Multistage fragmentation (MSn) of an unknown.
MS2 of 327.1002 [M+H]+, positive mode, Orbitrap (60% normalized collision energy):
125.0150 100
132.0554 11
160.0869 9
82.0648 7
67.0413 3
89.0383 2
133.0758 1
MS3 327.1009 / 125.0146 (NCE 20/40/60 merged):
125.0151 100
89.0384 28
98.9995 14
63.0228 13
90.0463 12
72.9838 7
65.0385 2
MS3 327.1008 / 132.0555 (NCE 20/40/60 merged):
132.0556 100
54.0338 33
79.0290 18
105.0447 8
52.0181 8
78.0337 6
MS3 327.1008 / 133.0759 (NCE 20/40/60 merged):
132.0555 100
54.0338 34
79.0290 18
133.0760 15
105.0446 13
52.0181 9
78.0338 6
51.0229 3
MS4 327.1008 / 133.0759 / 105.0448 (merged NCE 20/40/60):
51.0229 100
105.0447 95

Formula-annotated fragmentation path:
C17H16ClN4O+, minus C10H10N4O gives C7H6Cl+
C17H16ClN4O+, minus C10H10ClNO gives C7H6N3+
Q: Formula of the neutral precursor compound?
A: C17H15ClN4O
Q: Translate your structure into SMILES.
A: c12ccc(C(=O)NCc3ccc(Cl)cc3)nn1cc(C1CC1)n2
